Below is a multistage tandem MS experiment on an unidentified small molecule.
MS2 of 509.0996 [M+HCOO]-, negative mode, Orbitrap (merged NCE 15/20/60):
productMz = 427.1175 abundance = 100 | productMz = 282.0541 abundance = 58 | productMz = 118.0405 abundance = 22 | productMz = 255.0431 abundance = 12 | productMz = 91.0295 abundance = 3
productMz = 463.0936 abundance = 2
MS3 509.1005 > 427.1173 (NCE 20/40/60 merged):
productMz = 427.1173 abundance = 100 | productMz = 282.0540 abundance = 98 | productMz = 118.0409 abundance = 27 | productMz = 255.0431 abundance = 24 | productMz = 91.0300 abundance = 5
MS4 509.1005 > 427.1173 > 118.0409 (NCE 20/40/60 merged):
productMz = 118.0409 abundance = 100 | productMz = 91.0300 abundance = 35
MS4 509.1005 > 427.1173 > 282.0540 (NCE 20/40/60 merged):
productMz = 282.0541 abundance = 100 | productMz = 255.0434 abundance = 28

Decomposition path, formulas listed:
C23H19Cl2N8O2- -(CH3ClO2)-> C22H16ClN8- -(C16H12ClN5)-> C6H4N3-
Question: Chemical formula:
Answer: C22H18Cl2N8
Question: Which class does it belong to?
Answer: Organoheterocyclic compounds > Diazines > Pyrimidines and pyrimidine derivatives
Question: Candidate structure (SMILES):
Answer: c1cc(C#N)cnc1NCCNc1ncc(-c2ncc(C)[nH]2)c(-c2ccc(Cl)cc2Cl)n1
